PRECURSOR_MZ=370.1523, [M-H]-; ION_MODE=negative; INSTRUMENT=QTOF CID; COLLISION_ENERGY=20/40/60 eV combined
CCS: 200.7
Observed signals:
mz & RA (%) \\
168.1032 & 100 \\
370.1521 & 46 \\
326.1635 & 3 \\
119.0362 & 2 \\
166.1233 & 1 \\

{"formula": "C18H21N5O4", "smiles": "O=C(O)C1CC2CCCCC2N1C(=O)CCc1nc(-c2ncccn2)no1", "name": "1-{3-[3-(pyrimidin-2-yl)-1,2,4-oxadiazol-5-yl]propanoyl}-octahydro-1H-indole-2-carboxylic acid"}
